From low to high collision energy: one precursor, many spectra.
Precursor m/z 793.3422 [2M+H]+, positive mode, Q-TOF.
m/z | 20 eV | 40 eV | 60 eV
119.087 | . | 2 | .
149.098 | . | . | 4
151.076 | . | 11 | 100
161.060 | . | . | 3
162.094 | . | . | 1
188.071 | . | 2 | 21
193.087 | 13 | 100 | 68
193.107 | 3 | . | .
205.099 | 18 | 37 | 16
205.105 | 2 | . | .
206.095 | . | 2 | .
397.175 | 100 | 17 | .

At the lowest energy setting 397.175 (C22H25N2O5+) is the base peak; at the highest, 151.076 (C9H11O2+) is.
- What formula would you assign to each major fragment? 397.175 C22H25N2O5+, 205.099 C11H13N2O2+, 193.087 C11H13O3+, 188.071 C11H10NO2+, 151.076 C9H11O2+
- Chemical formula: C22H24N2O5
- Library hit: methyl 3-[(1-acetyl-2,3-dihydro-1H-indol-5-yl)formamido]-3-(4-methoxyphenyl)propanoate
- Annotated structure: COC(=O)CC(NC(=O)c1ccc2c(c1)CCN2C(C)=O)c1ccc(OC)cc1
